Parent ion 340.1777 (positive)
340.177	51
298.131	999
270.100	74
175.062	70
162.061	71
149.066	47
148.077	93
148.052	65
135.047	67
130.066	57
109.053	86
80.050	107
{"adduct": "[M+H]+", "candidate_formulas": "C15H22FN5O3 (-0.7 ppm), C18H21N5O2 (+2.6 ppm), C13H21F4N5O (+6.5 ppm), C15H25N5O2S (-7.3 ppm), C16H31Cl2NO2 (-8.1 ppm); 33 CHNOPSFCl formulas within 10 ppm", "formula": "C18H21N5O2", "smiles": "Cc1noc2ncnc(N(Cc3ccnc(OC(C)C)c3)C3CC3)c12", "instrument": "Bruker timsTOF Pro 2", "collision_energy": "20/40/60 eV combined", "ccs": "181.2"}
